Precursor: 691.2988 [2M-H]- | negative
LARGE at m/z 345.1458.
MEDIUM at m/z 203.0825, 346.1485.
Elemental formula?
C18H22N2O5
Determine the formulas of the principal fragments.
345.1458 C18H21N2O5-; 203.0825 C11H11N2O2-
Groups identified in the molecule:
carboxylic acid; amide; benzene ring
Elucidated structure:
CC(=O)N1CCc2cc(C(=O)NC3(CC(=O)O)CCOCC3)ccc21
MS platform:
Bruker timsTOF Pro 2
Energy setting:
40 eV
Collision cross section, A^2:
250.7
